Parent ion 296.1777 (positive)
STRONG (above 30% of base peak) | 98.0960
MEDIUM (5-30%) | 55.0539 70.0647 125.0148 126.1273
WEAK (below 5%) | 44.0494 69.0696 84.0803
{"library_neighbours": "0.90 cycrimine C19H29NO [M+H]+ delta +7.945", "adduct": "[M+H]+", "neutral_mass": "295.1703", "candidate_formulas": "C17H26ClNO (+0.4 ppm), C8H22FN9S (+0.4 ppm), C16H26NO2P (+1.0 ppm), C15H22FN3O2 (+2.8 ppm), C14H27ClFNO2 (-3.4 ppm); 8 CHNOPSFCl formulas within 5 ppm", "formula": "C17H26ClNO", "fragments": "126.1273 C8H16N+; 125.0148 C7H6Cl+; 98.0960 C6H12N+; 70.0647 C4H8N+; 55.0539 C4H7+", "class": "Halobenzenes", "groups": "tertiary amine; benzene ring; piperidine; aryl chloride", "smiles": "Clc1ccc(CCCOCCCN2CCCCC2)cc1", "name": "Pitolisant", "instrument": "Orbitrap ID-X", "collision_energy": "NCE 60%"}
